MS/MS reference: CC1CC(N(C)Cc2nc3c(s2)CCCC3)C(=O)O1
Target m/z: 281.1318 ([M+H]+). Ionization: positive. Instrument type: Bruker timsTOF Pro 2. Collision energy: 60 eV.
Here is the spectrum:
strong (>30%): 77.0385 91.0545 111.0267 112.0317 152.0531
medium (5-30%): 67.0543 70.9950 79.0540 94.0656 97.0110 100.0392 106.0656 108.0812 118.0653 119.0729 124.0220
